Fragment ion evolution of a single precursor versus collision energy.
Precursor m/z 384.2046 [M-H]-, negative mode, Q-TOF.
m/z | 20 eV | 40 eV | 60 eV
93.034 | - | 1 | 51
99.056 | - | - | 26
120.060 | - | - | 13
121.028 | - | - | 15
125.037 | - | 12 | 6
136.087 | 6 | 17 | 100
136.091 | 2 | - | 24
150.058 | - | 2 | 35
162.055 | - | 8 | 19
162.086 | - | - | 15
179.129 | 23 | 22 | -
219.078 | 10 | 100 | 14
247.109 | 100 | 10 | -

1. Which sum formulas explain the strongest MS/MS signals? 247.109 C13H15N2O3-, 219.078 C11H11N2O3-, 179.129 C9H15N4-, 150.058 C8H8NO2-, 125.037 C5H5N2O2-, 120.060 C8H8O-, 99.056 C4H7N2O-, 93.034 C6H5O-
2. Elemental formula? C20H27N5O3
3. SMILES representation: CCOc1ccccc1C(=O)NCC(=O)N1CCn2c(C(C)C)nnc2C1C
4. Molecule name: 2-ethoxy-N-{2-[8-methyl-3-(propan-2-yl)-5H,6H,7H,8H-[1,2,4]triazolo[4,3-a]pyrazin-7-yl]-2-oxoethyl}benzamide
